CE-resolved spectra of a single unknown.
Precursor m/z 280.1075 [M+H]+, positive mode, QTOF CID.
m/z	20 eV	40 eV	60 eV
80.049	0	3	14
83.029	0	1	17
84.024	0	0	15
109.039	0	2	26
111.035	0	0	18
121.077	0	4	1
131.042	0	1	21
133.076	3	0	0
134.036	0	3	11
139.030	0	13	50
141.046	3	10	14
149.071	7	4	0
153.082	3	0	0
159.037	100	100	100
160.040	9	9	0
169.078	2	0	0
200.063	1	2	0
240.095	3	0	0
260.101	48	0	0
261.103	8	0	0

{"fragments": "260.101 C11H13F3N3O+, 159.037 C6H5F2N2O+, 141.046 C6H6FN2O+, 139.030 C6H4FN2O+, 131.042 C5H5F2N2+, 111.035 C5H4FN2+, 109.039 C5H5N2O+, 84.024 C4H3FN+", "formula": "C11H13F4N3O", "smiles": "n1(C)ncc(C(=O)N(CC(F)F)C2CC2)c1C(F)F", "name": "N-cyclopropyl-N-(2,2-difluoroethyl)-5-(difluoromethyl)-1-methyl-1H-pyrazole-4-carboxamide"}
